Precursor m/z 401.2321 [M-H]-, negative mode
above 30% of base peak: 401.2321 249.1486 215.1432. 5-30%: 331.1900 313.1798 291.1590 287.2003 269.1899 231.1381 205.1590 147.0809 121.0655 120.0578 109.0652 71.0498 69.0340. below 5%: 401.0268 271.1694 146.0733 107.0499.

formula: C24H34O5
fragments: 331.1900 C20H27O4-; 313.1798 C20H25O3-; 291.1590 C17H23O4-; 249.1486 C15H21O3-; 215.1432 C15H19O-
rdbe: 8
name: dehydrocholic acid
smiles: CC(CCC(=O)O)C1CCC2C3C(=O)CC4CC(=O)CCC4(C)C3CC(=O)C12C
instrument: Orbitrap ID-X, MSn scans merged into one pseudo-MS2
collision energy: NCE 20/40/45/60 merged
